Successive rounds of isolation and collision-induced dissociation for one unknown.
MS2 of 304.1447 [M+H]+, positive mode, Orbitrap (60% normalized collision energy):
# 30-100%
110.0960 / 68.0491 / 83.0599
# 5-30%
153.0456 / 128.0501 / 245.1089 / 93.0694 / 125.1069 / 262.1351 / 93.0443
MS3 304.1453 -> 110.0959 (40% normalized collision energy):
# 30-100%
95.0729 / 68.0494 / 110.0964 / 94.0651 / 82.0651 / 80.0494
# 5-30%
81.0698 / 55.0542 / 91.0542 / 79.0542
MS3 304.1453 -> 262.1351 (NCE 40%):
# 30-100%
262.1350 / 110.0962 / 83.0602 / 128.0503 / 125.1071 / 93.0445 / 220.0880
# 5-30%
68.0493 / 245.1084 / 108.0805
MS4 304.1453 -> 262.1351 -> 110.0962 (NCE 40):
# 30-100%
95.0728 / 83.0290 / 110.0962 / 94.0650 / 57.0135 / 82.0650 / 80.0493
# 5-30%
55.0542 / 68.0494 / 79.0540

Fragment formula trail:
C16H19FN3O2+ -(C9H7FN2O2)-> C7H12N+
C16H19FN3O2+ -(C2H2O)-> C14H17FN3O+ -(C7H5FN2O)-> C7H12N+
1. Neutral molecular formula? C16H18FN3O2
2. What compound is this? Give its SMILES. CC(=O)N1CC2CC(C)N(c3nc4ccc(F)cc4o3)C2C1
3. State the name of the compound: 1-[1-(6-fluoro-1,3-benzoxazol-2-yl)-2-methyl-octahydropyrrolo[2,3-c]pyrrol-5-yl]ethan-1-one
